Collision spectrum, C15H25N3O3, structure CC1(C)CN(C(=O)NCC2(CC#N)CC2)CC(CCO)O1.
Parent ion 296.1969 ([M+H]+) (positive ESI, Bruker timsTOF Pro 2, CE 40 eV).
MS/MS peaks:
• 67.054	15
• 68.049	6
• 70.065	20
• 71.049	100
• 72.081	79
• 82.065	42
• 84.081	14
• 86.059	10
• 94.065	22
• 95.086	15
• 96.080	6
• 109.088	11
• 112.113	25
• 124.112	79
• 142.123	74
• 160.133	59
Collision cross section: 168.9
